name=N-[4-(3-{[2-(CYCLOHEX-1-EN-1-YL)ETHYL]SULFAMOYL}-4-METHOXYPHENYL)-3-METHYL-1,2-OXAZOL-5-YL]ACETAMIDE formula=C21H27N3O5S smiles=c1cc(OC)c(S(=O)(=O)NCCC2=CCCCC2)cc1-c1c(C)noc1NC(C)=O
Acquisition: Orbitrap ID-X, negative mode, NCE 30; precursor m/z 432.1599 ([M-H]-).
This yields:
41.998 : 13 = CNO-; 194.027 : 5 = C9H8NO2S-; 282.055 : 6 = C11H12N3O4S-; 315.116 : 12 = C17H19N2O2S-; 347.143 : 34 = C18H23N2O3S-;
375.125 : 11; 376.109 : 5 = C18H20N2O5S-; 390.149 : 100 = C19H24N3O4S-; 432.160 : 10 = C21H26N3O5S-
